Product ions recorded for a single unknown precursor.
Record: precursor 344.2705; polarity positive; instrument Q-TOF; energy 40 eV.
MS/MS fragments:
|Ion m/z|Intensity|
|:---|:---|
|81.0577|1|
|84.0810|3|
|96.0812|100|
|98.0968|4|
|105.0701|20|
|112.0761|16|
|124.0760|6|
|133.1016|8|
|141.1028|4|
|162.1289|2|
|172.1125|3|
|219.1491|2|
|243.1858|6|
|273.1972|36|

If [M+H]+ is correct, the neutral compound is 344.2705 - 1.0073 = 343.2632 Da.
Q: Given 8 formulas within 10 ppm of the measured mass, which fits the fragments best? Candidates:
C18H34FN3O2 -0.8 ppm, 64%
C21H33N3O +2.5 ppm, 99%
C14H30FN9 +7.0 ppm, 68%
Since C21H33N3O explains more fragment intensity than any rival, it was chosen (+2.5 ppm, RDBE 7).
Can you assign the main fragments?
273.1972 C17H25N2O+, loss of pyrrolidine (C4H9N)
243.1858 C16H23N2+, loss of C5H11NO
141.1028 C7H13N2O+, loss of C14H21N
133.1016 C10H13+, loss of C11H21N3O
124.0760 C7H10NO+, loss of C14H24N2
112.0761 C6H10NO+, loss of C15H24N2
105.0701 C8H9+, loss of C13H25N3O
98.0968 C6H12N+, loss of C15H22N2O
96.0812 C6H10N+, loss of C15H24N2O
The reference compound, Cc1ccccc1CC(C)NC(=O)CN1CCCC(N2CCCC2)C1, has the formula C21H33N3O.
